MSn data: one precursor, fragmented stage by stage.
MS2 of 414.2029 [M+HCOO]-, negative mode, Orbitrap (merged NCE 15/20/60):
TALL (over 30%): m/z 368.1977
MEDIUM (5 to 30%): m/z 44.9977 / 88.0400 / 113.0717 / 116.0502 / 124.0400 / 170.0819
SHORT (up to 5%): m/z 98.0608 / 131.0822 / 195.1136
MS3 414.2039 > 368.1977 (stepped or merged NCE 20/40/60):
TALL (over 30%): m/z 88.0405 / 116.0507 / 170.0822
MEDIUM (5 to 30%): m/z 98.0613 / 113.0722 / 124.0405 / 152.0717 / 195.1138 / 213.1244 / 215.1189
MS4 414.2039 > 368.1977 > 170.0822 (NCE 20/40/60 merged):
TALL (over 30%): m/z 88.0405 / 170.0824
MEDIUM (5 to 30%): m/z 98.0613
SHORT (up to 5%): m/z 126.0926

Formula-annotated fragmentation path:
C22H28N3O5- -(CH2O2)-> C21H26N3O3- -(C13H14N2)-> C8H12NO3-
Question: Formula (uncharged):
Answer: C21H27N3O3
Question: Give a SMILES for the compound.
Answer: CC(NC(=O)C1CCC1)C(=O)N1CCOCC1Cc1c[nH]c2ccccc12
